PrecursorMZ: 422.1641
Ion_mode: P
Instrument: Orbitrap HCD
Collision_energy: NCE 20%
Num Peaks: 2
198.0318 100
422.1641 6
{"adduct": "[M+H]+", "formula": "C21H25ClFN3O3", "precursor_ion": "C21H26ClFN3O3+", "fragments": "198.0318 C9H9ClNO2+", "groups": "amide, tertiary amine, aniline nitrogen, benzene ring, morpholine, aryl fluoride, aryl chloride", "smiles": "CCOc1cc(N)c(Cl)cc1C(=O)NCC1CN(Cc2ccc(F)cc2)CCO1", "name": "Mosapride"}
